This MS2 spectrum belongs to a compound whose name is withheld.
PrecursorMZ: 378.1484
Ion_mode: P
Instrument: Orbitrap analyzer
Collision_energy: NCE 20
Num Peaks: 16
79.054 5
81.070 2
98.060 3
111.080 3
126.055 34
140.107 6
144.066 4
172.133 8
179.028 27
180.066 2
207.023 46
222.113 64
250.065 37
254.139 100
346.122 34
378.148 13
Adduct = [M+H]+
Formula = C18H23N3O4S
Smiles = COC1CCC2OCCN(C(=O)CCc3nc(-c4cccs4)no3)C2C1
